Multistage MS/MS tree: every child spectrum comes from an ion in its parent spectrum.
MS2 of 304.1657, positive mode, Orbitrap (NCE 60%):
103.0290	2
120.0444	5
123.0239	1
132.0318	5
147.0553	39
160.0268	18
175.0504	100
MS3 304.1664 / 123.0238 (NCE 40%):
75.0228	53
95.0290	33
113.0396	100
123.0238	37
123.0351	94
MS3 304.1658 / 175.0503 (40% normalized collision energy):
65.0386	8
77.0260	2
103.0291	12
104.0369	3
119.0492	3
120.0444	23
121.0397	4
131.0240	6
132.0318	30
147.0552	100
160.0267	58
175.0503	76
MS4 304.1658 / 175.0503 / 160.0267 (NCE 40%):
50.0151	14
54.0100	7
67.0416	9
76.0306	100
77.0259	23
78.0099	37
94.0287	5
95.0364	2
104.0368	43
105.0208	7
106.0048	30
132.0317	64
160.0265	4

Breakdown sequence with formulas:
C16H22N3O3+, minus C7H15NO gives C9H7N2O2+, minus CH3 gives C8H4N2O2+
Question: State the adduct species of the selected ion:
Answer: [M+H]+
Question: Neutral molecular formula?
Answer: C16H21N3O3
Question: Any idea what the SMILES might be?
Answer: COc1ccc2c(C(=O)N3CCCC(C)(OC)C3)cnn2c1
